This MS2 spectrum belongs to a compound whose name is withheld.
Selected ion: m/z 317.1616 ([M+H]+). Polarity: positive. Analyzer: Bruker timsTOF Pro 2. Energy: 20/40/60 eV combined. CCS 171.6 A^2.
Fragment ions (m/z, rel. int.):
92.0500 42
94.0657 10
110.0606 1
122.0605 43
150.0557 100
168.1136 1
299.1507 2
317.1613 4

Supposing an [M+H]+ ion, M works out to 317.1616 - 1.0073 = 316.1543 Da.
How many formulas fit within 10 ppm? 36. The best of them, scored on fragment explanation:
C9H20N10OS +0.3 ppm, 100%
C13H21FN4O4 -1.1 ppm, 100%
C16H20N4O3 +2.5 ppm, 100%
C14H25N2O4P -2.8 ppm, 100%
C11H21ClN8O +5.2 ppm, 100%
Result: C16H20N4O3 (+2.5 ppm, RDBE 9). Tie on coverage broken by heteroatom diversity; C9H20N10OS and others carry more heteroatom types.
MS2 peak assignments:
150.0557 C8H8NO2+, loss of C8H13N3O
122.0605 C7H8NO+, loss of C9H13N3O2
94.0657 C6H8N+, loss of C10H13N3O3
92.0500 C6H6N+, loss of C10H15N3O3
Here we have N-[(2S,3S)-2-(1-methyl-1H-pyrazol-5-yl)oxolan-3-yl]-2-(3-methyl-2-oxo-1,2-dihydropyridin-1-yl)acetamide, C16H20N4O3, whose SMILES is C1CC(NC(=O)Cn2cccc(C)c2=O)C(c2ccnn2C)O1.
